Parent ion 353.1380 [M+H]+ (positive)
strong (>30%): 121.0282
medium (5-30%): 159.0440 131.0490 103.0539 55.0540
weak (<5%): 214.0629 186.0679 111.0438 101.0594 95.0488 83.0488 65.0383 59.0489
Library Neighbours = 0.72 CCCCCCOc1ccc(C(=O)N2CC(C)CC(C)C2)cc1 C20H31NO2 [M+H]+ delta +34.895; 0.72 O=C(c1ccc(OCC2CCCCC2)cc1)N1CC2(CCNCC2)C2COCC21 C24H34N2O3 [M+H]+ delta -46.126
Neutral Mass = 352.1311
Formula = C21H20O5
Precursor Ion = C21H21O5+
Smiles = C#CCOc1ccc(C(=O)c2ccc(OCCCCC(=O)O)cc2)cc1
Instrument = Orbitrap ID-X
Collision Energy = NCE 60%
